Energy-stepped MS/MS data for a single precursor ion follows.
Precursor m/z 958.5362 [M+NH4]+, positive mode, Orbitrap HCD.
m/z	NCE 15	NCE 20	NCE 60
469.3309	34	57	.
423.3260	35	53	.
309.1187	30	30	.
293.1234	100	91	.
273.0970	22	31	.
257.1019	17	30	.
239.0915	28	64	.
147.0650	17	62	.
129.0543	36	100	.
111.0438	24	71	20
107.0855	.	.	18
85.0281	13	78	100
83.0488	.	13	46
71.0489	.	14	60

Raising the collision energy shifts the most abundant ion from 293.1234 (C12H21O8+) to 85.0281 (C4H5O2+).
Annotate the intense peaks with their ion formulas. 469.3309 C30H45O4+, 423.3260 C29H43O2+, 309.1187 C12H21O9+, 293.1234 C12H21O8+, 273.0970 C12H17O7+, 257.1019 C12H17O6+, 147.0650 C6H11O4+, 129.0543 C6H9O3+
Formula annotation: C48H76O18
So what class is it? Lipids and lipid-like molecules > Prenol lipids > Terpene glycosides
What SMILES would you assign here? CC1CCC2(C(=O)O)CCC3(C(=O)O)C(=CCC4C5(C)CCC(OC6OC(CO)C(O)C(OC7OC(C)C(OC8OC(C)C(O)C(O)C8O)C(O)C7O)C6O)C(C)(C)C5CCC43C)C2C1C
